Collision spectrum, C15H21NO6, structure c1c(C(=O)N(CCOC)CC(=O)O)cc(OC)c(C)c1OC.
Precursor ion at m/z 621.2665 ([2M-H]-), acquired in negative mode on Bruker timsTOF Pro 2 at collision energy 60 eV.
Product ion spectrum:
DOMINANT, over 30%	204.0670, 218.0845, 219.0887
INTERMEDIATE, 5 to 30%	136.0550, 151.0772, 162.0667, 208.0939, 216.1008, 234.1142
Collision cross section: 248.8
